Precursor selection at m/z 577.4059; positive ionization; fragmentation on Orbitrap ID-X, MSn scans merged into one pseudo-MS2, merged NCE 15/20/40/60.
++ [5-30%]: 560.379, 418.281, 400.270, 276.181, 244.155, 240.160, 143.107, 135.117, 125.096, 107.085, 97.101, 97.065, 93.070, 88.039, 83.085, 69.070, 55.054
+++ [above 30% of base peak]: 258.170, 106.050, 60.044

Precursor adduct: [M+NH4]+
Neutral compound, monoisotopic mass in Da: 559.3720
Candidate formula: C29H53NO9
Exercise: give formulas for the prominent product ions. 560.379 C29H54NO9+; 400.270 C21H38NO6+; 258.170 C13H24NO4+; 106.050 C3H8NO3+; 60.044 C2H6NO+
What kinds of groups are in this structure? carboxylic acid, ester, amide, alcohol
Inferred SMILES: CC(C)CCCCC(CC(=O)NC(CO)C(=O)O)OC(=O)CC(CCC(C)C)OC(=O)CC(O)CCC(C)C
